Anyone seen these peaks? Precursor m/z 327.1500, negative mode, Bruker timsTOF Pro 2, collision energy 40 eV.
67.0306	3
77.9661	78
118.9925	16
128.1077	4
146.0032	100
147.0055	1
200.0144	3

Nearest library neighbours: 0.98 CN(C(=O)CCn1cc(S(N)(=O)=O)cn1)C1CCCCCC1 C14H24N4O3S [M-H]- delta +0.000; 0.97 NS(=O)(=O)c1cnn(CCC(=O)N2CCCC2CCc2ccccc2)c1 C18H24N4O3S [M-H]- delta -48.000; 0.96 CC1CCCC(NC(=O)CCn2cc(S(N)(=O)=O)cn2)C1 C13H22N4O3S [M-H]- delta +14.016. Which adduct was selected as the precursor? [M-H]-. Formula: C14H24N4O3S. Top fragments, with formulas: 146.0032 C3H4N3O2S-; 128.1077 C7H14NO-; 77.9661 NO2S-; 67.0306 C3H3N2-. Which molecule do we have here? N-cyclopropyl-N-(3-methylbutyl)-3-(4-sulfamoyl-1H-pyrazol-1-yl)propanamide. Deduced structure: n1(CCC(=O)N(CCC(C)C)C2CC2)cc(S(N)(=O)=O)cn1.
